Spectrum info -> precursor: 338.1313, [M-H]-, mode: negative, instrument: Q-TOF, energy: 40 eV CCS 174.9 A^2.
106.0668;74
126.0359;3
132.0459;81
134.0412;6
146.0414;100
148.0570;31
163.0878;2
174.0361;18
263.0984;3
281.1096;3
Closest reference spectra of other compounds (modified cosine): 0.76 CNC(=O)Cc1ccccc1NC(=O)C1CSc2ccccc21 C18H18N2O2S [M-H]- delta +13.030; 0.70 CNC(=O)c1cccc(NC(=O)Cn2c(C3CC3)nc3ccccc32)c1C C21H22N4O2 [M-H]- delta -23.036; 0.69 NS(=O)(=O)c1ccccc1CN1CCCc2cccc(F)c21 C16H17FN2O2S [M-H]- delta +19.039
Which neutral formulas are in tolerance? C19H18FN3O2 (+0.8 ppm), C9H16F3N9O2 (+2.0 ppm), C14H19ClFN7 (+3.3 ppm), C10H21F4N3O5 (-9.3 ppm), C14H16F3N7 (-9.9 ppm); 49 CHNOPSFCl formulas within 10 ppm
From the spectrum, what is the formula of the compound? C19H18FN3O2
Please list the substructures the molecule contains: amide; benzene ring; indole; aryl fluoride
Proposed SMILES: CNC(=O)Cc1ccccc1NC(=O)Cc1c[nH]c2cc(F)ccc12
Name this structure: 2-{2-[2-(6-fluoro-1H-indol-3-yl)acetamido]phenyl}-N-methylacetamide
